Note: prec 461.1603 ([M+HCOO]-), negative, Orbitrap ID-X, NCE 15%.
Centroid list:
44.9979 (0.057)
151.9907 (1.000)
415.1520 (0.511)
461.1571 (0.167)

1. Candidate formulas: C11H28N8O5S2 (-0.7 ppm), C21H25ClN4O3 (+1.4 ppm), C13H23F3N6O6 (-2.5 ppm), C15H26F6O6 (-3.0 ppm), C16H26Cl2N8O (+3.4 ppm); 78 CHNOPSFCl formulas within 5 ppm
2. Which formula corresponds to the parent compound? C21H25ClN4O3
3. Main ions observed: 151.9907 C7H3ClNO-
4. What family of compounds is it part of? Benzenoids / Phenol ethers
5. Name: Androgen receptor antagonist 1
6. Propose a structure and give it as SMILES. CC1(C)C(NC(=O)c2cnn(CCO)c2)C(C)(C)C1Oc1ccc(C#N)c(Cl)c1
